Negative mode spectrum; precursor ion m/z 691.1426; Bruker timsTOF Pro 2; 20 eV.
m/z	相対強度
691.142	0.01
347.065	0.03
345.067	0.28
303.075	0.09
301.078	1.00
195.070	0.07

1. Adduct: [2M-H]-
2. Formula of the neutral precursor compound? C14H19ClN2O4S
3. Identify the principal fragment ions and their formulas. 195.070 C10H12ClN2-
4. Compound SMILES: O=C(O)CS(=O)(=O)CCN1CCN(c2ccc(Cl)cc2)CC1
